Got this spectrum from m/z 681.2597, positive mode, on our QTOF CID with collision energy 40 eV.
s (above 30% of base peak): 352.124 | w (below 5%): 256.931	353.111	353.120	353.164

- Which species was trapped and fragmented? [2M+Na]+
- MolecularFormula: C15H18F3N3O2
